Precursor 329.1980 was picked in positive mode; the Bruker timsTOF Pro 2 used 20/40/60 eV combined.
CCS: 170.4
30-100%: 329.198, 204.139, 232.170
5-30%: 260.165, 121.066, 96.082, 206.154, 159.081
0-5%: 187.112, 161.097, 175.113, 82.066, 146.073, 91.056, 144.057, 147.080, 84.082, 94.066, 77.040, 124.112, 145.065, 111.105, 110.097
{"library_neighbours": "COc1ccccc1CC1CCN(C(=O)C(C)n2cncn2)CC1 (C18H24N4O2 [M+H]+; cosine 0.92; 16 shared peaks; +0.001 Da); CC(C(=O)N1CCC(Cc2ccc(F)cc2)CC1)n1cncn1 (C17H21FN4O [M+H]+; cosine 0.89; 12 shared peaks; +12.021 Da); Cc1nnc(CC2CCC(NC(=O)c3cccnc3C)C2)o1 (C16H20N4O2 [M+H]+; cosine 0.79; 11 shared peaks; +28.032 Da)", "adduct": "[M+H]+", "formula": "C18H24N4O2", "smiles": "O=C(C(C)n1cncn1)N1CCC(Cc2ccc(OC)cc2)CC1"}
